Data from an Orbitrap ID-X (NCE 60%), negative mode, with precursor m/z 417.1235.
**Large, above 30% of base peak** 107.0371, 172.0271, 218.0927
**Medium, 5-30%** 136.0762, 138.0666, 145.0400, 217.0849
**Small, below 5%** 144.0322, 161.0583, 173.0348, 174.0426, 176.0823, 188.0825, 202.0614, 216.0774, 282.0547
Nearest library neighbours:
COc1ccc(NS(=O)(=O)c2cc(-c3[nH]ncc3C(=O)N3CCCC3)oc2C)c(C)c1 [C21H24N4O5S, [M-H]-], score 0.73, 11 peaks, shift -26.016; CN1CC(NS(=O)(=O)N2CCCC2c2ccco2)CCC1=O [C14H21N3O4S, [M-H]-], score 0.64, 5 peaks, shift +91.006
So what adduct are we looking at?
[M-H]-
Formulas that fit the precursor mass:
C16H26ClF3N2O3S (+0.7 ppm), C19H22N4O5S (-0.8 ppm), C11H26N6O7S2 (+0.8 ppm), C12H24F6N4OS2 (+2.9 ppm); 103 CHNOPSFCl formulas within 5 ppm
Provide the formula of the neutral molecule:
C19H22N4O5S
Deduced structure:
CCOc1ccc(NS(=O)(=O)c2cc(-c3[nH]ncc3C(=O)N(C)C)oc2C)cc1
Title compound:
5-{4-[(4-ETHOXYPHENYL)SULFAMOYL]-5-METHYLFURAN-2-YL}-N,N-DIMETHYL-1H-PYRAZOLE-4-CARBOXAMIDE
